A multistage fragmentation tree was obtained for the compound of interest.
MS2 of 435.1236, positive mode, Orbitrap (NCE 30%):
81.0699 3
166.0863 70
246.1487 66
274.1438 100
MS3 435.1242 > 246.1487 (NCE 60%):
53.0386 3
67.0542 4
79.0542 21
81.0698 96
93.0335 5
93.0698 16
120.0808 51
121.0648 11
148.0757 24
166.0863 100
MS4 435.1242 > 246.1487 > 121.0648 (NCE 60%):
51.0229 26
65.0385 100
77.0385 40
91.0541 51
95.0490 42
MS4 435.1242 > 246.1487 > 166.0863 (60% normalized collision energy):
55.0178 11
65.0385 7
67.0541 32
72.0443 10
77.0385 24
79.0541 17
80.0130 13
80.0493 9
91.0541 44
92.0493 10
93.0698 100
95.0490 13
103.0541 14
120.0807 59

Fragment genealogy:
C22H25Cl2N2O3+ -(C7H5Cl2NO)-> C15H20NO2+ -(C7H11NO)-> C8H9O+
C22H25Cl2N2O3+ -(C7H5Cl2NO)-> C15H20NO2+ -(C6H8)-> C9H12NO2+
- Ion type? [M+H]+
- Which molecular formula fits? C22H24Cl2N2O3
- Translate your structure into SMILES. O=C(Nc1ccc(Cl)c(Cl)c1)C1CCC(N2C(=O)C3C4CCC(C4)C3C2=O)CC1
- What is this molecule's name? N-(3,4-dichlorophenyl)-4-(1,3-dioxooctahydro-2H-4,7-methanoisoindol-2-yl)cyclohexanecarboxamide
